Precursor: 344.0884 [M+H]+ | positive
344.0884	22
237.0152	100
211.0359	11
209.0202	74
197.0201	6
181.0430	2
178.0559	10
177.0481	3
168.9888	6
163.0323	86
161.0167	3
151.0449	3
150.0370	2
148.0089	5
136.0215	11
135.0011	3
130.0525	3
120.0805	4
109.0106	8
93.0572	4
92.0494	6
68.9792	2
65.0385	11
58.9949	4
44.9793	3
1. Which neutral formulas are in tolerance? C9H18F5N3OS2 (-0.1 ppm), C17H17N3OS2 (-0.5 ppm), C15H19FNO3PS (+1.1 ppm); 43 CHNOPSFCl formulas within 5 ppm
2. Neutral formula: C17H17N3OS2
3. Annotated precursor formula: C17H18N3OS2+
4. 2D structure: Cc1ccccc1NC(=O)CSc1ncnc2sc(C)c(C)c12
5. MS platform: Orbitrap ID-X, MSn scans merged into one pseudo-MS2
6. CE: merged NCE 20/30/40/60
